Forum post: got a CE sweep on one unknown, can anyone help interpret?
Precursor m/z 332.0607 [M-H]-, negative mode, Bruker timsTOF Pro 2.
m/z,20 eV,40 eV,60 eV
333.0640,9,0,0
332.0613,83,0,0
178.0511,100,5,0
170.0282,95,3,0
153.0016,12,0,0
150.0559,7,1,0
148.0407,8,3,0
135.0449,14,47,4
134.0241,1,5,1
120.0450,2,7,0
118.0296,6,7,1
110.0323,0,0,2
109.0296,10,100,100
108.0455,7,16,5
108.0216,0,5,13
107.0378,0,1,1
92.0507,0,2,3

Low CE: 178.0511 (C9H8NO3-) most intense. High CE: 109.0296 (C6H5O2-) most intense.
Can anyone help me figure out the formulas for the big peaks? 178.0511 C9H8NO3-, 170.0282 C7H8NO2S-, 153.0016 C7H5O2S-, 135.0449 C8H7O2-, 109.0296 C6H5O2-, 108.0455 C6H6NO-, 108.0216 C6H4O2-. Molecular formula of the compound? C16H15NO5S. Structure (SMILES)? O=C(O)CC(NC(=O)C1COc2ccccc2O1)c1cccs1.
